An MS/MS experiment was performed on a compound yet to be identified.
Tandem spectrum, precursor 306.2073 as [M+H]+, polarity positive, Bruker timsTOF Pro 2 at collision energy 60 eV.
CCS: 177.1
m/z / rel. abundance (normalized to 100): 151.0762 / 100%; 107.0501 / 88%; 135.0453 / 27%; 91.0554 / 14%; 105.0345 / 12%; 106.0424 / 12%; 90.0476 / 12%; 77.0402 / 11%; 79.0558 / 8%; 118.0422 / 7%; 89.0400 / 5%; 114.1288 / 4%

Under [M+H]+, neutral M equals 306.2073 - 1.0073 = 305.2000 Da.
Accurate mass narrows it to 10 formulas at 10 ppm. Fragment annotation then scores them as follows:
C18H27NO3 +3.0 ppm, 59%
C13H28ClN5O +5.8 ppm, 35%
C11H24FN7O2 +8.1 ppm, 47%
Record: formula C18H27NO3; mass accuracy +3.0 ppm; RDBE 6; chosen by fragment support.
Identify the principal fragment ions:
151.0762 C9H11O2+, loss of C9H17NO
135.0453 C8H7O2+, loss of C10H21NO
107.0501 C7H7O+, loss of C11H21NO2; hydroxybenzyl
106.0424 C7H6O+, loss of C11H22NO2
105.0345 C7H5O+, loss of C11H23NO2
91.0554 C7H7+, loss of C11H21NO3; benzyl/tropylium
90.0476 C7H6+, loss of C11H22NO3
Assign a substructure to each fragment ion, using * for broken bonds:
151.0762 *Cc1ccc(OC)c(OC)c1
135.0453 *c1ccc(OC)c(OC)c1
Assigned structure COc1ccc(CCC(=O)N2CCCCCCC2)cc1OC; molecular formula C18H27NO3.
